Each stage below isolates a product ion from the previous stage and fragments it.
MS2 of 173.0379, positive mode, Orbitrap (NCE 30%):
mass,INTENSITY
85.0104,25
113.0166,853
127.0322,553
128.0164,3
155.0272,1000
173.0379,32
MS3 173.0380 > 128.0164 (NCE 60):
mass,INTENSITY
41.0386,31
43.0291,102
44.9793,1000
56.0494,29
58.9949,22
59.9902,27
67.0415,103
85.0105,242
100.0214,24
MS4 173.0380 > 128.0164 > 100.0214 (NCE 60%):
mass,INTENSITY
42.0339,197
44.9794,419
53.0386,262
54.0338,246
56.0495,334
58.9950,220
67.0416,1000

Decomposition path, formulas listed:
C6H9N2O2S+ -(CH3NO)-> C5H6NOS+ -(CO)-> C4H6NS+
Adduct: [M+H]+
Formula: C6H8N2O2S
Smiles: Nc1nc(CCC(=O)O)cs1
